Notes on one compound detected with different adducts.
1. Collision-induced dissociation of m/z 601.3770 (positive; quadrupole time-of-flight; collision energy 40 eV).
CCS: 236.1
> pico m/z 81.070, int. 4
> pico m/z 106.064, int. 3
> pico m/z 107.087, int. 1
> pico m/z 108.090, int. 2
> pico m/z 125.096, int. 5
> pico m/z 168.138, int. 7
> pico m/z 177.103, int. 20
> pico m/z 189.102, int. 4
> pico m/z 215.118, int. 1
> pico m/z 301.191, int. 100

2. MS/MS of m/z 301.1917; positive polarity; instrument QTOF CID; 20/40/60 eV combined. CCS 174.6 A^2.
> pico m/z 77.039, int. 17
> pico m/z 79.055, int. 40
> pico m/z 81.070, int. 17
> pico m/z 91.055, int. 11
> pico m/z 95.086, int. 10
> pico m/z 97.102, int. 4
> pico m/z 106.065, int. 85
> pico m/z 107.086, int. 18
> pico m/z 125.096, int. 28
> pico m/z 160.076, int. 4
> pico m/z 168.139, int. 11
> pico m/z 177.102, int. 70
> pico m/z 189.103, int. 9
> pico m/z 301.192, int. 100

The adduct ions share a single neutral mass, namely 300.1849 from 601.3770 as [2M+H]+; 300.1844 from 301.1917 as [M+H]+.
FORMULA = C18H24N2O2
FRAGMENTS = from the [M+H]+ precursor, 177.102 C10H13N2O+; 125.096 C8H13O+; 107.086 C8H11+; 106.065 C7H8N+; 79.055 C6H7+
SMILES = O=C1C(NC2CCCC3OCCC23)CCN1c1ccccc1
